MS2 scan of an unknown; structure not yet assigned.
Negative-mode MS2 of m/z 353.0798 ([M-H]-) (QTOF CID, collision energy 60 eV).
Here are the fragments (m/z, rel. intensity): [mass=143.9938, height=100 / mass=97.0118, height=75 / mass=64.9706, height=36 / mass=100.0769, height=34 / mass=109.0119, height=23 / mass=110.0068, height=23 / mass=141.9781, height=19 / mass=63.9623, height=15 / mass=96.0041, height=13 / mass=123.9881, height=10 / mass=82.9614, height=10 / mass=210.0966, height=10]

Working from [M-H]-: M = 353.0798 + 1.0073 = 354.0871 Da.
Mass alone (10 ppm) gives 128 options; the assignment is C13H20F2N2O3S2, error -3.6 ppm, RDBE 4.
Top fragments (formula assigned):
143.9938 C2H4F2NO2S-, loss of C11H15NOS
141.9781 C2H2F2NO2S-, loss of C11H17NOS
123.9881 C2H3FNO2S-, loss of C11H16FNOS
109.0119 C6H5S-, loss of C7H14F2N2O3S
100.0769 C5H10NO-, loss of C8H9F2NO2S2
97.0118 C5H5S-, loss of C8H14F2N2O3S
96.0041 C5H4S-, loss of C8H15F2N2O3S
64.9706 HO2S-, loss of C13H18F2N2OS
63.9623 O2S-, loss of C13H19F2N2OS
Structural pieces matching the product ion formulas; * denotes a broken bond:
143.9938 *S(=O)(=O)NCC(F)F
141.9781 *S(=O)(=O)NCC(F)F
109.0119 *CCc1ccc(*)s1
100.0769 *NC(=O)C(C)(C)C
Spectrum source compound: C(C)(C)(C)C(=O)NCCc1ccc(S(=O)(=O)NCC(F)F)s1, C13H20F2N2O3S2.
